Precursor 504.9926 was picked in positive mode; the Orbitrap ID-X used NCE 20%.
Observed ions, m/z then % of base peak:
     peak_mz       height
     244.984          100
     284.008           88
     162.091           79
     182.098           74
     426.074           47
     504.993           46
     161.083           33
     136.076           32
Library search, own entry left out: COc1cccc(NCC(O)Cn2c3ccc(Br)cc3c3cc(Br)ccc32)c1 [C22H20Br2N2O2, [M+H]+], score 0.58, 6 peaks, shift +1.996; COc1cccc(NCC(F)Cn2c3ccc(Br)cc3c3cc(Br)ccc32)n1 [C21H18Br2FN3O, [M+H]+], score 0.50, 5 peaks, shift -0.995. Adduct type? [M+H]+. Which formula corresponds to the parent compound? C22H19Br2FN2O. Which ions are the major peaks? 426.074 C22H20BrFN2O+; 244.984 C12H8BrN+; 182.098 C10H13FNO+; 162.091 C10H12NO+; 161.083 C10H11NO+; 136.076 C8H10NO+. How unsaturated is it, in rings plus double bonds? 13. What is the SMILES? COc1cccc(NCC(F)Cn2c3ccc(Br)cc3c3cc(Br)ccc32)c1. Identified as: P7C3-A20.
